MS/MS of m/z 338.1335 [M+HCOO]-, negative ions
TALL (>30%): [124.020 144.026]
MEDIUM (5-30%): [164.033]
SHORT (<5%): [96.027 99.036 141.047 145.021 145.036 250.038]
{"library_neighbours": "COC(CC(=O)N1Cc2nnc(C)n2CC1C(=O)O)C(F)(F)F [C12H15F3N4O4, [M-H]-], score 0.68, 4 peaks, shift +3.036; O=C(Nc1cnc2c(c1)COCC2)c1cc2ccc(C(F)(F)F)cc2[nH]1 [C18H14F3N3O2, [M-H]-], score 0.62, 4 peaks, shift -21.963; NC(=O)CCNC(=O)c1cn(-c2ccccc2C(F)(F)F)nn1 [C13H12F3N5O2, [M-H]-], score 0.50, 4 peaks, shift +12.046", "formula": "C12H18F3N3O2", "smiles": "CC(C)=CCNC(=O)NC1CC(=O)N(CC(F)(F)F)C1", "instrument": "Bruker timsTOF Pro 2", "collision_energy": "40 eV", "ccs": "178.6"}
